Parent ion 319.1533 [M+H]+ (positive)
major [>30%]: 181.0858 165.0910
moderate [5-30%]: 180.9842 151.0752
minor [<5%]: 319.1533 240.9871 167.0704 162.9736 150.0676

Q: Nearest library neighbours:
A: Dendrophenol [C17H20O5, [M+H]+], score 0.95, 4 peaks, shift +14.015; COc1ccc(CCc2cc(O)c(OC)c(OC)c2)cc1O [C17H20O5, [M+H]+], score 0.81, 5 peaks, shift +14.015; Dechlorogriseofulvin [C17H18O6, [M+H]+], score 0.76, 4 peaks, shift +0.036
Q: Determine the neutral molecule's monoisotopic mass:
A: 318.1467
Q: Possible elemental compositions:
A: C12H15FN10 (-1.6 ppm), C13H22F4O4 (+1.9 ppm), C18H22O5 (-2.2 ppm), C11H22N6O3S (-4.4 ppm), C19H26S2 (-4.9 ppm); 18 CHNOPSFCl formulas within 5 ppm
Q: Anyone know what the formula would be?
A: C18H22O5
Q: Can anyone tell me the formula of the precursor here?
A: C18H23O5+
Q: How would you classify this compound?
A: Stilbenes
Q: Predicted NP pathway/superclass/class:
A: Shikimates and Phenylpropanoids; Stilbenoids
Q: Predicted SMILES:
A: O(C)c1cc(CCc2cc(OC)c(O)c(OC)c2)ccc1OC
Q: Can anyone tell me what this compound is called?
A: Chrysotoxine
Q: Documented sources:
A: Dendrobium nobile, Dendrobium chryseum, Dendrobium chrysanthum, among others
Q: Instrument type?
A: Orbitrap ID-X
Q: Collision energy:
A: 20% (normalized)
